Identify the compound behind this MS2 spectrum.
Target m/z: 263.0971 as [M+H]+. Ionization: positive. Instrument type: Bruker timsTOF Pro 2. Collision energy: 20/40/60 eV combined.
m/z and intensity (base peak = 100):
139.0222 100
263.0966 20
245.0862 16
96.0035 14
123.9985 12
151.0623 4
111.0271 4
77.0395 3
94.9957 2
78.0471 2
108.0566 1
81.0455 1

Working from [M+H]+: M = 263.0971 - 1.0073 = 262.0898 Da.
Formula: C12H14N4OS, +3.8 ppm, RDBE 8 (one of 24 candidates at 10 ppm).
The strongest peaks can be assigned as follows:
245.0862 C12H13N4S+, loss of water (H2O)
151.0623 C6H7N4O+, loss of C6H8S
139.0222 C7H7OS+, loss of C5H8N4
111.0271 C6H7S+, loss of C6H8N4O
96.0035 C5H4S+, loss of C7H11N4O
Which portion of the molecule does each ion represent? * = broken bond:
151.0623 *C(=O)NCc1nccc(N)n1
139.0222 *C(=O)c1ccc(CC)s1
111.0271 *c1ccc(CC)s1
96.0035 *Cc1ccc(*)s1
All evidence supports C12H14N4OS with the connectivity CCc1ccc(C(=O)NCc2nccc(N)n2)s1.
